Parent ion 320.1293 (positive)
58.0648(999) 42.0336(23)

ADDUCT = [M+H]+
FORMULA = C15H20F3NOS
GROUPS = alcohol, tertiary amine, thioether, benzene ring, trifluoromethyl
SMILES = CN(C)CC1CSCCC1(O)c1ccc(C(F)(F)F)cc1
NAME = 3-((Dimethylamino)methyl)-4-(4-(trifluoromethyl)phenyl)tetrahydro-2H-thiopyran-4-ol
INSTRUMENT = Orbitrap ID-X
COLLISION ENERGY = NCE 60%
